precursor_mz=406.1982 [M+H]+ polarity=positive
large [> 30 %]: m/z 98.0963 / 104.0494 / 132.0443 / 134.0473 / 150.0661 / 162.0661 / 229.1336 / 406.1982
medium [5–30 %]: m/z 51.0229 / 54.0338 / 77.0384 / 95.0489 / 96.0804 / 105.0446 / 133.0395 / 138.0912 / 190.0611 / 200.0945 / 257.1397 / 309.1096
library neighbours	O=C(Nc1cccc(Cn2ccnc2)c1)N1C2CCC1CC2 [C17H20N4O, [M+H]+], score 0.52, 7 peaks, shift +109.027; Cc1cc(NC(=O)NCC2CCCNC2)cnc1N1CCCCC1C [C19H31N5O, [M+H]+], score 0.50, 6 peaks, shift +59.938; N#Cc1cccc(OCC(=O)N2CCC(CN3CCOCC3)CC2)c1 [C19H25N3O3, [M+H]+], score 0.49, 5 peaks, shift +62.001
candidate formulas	C21H23N7O2 (-1.0 ppm), C18H29F2N3O3S (+2.8 ppm), C13H30ClF2N7OS (+5.0 ppm); 53 CHNOPSFCl formulas within 5 ppm
formula	C21H23N7O2
diagnostic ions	77.0384 = phenyl
smiles	Cc1cn2nc(OCC3CCN(C(=O)Cn4nnc5ccccc54)CC3)ccc2n1
instrument	Orbitrap ID-X, MSn scans merged into one pseudo-MS2
collision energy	merged NCE 20/30/40/60
